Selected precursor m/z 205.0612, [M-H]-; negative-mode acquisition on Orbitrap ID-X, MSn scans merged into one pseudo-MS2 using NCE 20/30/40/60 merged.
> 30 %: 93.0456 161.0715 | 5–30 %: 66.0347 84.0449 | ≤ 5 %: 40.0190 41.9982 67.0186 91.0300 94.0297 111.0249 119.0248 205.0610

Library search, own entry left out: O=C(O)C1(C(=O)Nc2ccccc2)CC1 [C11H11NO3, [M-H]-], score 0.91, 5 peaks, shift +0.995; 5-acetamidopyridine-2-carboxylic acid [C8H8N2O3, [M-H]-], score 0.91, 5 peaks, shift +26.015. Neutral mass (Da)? 206.0691. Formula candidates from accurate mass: C5H11ClN6O (+0.9 ppm), C8H12F2N2S (-2.2 ppm), C5H10F4N2O2 (+3.1 ppm), C10H10N2O3 (-3.2 ppm). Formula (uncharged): C10H10N2O3. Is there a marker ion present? 41.9982 = cyanate. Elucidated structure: O=C(O)c1ccnc(NC(=O)C2CC2)c1.
